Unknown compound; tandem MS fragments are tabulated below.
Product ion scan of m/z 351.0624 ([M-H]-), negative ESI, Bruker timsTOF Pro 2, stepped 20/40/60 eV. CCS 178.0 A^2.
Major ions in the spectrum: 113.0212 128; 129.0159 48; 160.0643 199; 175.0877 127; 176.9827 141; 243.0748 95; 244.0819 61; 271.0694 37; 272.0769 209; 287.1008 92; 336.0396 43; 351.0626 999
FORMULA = C16H14F2N2O3S
GROUPS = lactam; aniline nitrogen; sulfonamide; benzene ring; aryl fluoride
SMILES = CN1C(=O)CCc2cc(NS(=O)(=O)c3cc(F)cc(F)c3)ccc21
